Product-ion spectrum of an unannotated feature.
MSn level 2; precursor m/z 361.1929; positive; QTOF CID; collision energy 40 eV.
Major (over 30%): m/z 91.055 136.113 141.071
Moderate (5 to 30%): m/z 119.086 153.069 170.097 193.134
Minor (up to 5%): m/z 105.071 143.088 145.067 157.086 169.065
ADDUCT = [M+H]+
PRECURSOR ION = C23H25N2O2+
FRAGMENTS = 170.097 C12H12N+; 141.071 C11H9+; 136.113 C9H14N+; 119.086 C9H11+; 91.055 C7H7+
DIAGNOSTIC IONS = 91.055 = benzyl/tropylium
FORMULA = C23H24N2O2
SMILES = O=C(CNC(=O)Cc1cccc2ccccc12)NCCCc1ccccc1
